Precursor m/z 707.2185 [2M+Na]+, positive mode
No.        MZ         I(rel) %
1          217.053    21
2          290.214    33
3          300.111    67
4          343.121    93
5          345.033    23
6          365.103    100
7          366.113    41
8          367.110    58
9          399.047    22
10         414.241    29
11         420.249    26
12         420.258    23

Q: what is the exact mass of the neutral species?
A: 342.1150
Q: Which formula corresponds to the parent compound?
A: C17H18N4O2S
Q: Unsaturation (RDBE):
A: 11
Q: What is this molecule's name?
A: 2-[(4-methylphenyl)methyl]-N-[2-(1,2,4-oxadiazol-3-yl)propan-2-yl]-1,3-thiazole-4-carboxamide
Q: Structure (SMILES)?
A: Cc1ccc(Cc2nc(C(=O)NC(C)(C)c3ncon3)cs2)cc1
Q: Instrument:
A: Bruker timsTOF Pro 2
Q: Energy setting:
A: 20/40/60 eV combined
Q: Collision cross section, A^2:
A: 247.3
